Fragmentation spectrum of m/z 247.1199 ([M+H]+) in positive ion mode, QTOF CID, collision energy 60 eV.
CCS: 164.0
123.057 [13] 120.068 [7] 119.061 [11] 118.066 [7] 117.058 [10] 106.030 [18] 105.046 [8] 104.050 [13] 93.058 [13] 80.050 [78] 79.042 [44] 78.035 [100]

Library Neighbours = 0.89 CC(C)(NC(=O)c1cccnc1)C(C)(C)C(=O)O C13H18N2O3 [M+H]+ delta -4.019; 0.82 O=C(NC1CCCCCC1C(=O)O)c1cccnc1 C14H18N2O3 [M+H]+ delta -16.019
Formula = C12H14N4O2
Precursor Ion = C12H15N4O2+
Groups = amide, pyridine
Smiles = Cc1nc(C(C)(C)NC(=O)c2cccnc2)no1
